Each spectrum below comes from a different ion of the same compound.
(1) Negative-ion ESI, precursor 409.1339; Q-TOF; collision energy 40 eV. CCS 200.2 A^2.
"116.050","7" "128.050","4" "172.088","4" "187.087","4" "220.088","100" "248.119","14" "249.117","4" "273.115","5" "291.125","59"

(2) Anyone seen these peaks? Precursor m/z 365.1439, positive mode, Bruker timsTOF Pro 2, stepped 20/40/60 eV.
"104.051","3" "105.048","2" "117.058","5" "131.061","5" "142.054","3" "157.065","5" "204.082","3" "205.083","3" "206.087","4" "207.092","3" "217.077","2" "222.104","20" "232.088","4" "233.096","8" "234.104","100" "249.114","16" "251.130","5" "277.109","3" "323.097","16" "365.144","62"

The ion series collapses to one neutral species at 364.1357 from 409.1339 as [M+HCOO]-, 364.1366 from 365.1439 as [M+H]+.
FORMULA: C20H20N4OS
FRAGMENTS: from the [M+HCOO]- precursor, 291.125 C17H15N4O-; 273.115 C17H13N4-; 220.088 C14H10N3-; 172.088 C10H10N3-; 128.050 C9H6N-
SMILES: N(Cc1cn(-c2ccccc2)nc1-c1ccncc1)C(=O)CSCC=C
